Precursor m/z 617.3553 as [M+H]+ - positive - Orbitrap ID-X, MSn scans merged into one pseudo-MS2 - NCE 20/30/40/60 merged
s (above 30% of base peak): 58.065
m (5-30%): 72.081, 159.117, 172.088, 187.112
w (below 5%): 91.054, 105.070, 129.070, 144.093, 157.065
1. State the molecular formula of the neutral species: C32H48N4O8
2. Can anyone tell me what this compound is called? alvespimycin
3. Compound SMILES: COC1C=CC=C(C)C(=O)NC2=CC(=O)C(NCCN(C)C)=C(CC(C)CC(OC)C(O)C(C)C=C(C)C1OC(N)=O)C2=O
